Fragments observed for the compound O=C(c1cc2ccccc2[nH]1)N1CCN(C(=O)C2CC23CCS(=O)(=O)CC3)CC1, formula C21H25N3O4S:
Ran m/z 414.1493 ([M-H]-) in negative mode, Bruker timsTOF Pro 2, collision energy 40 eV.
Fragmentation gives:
large | 228.1146 [C13H14N3O-] / 185.0724 [C11H9N2O-] / 116.0511 [C8H6N-]
medium | 63.9634 [O2S-] / 203.0395 / 159.0597
small | 414.1468 [C21H24N3O4S-] / 210.1067 / 350.1899 [C21H24N3O2-] / 302.0841 / 159.0548 [C9H7N2O-]
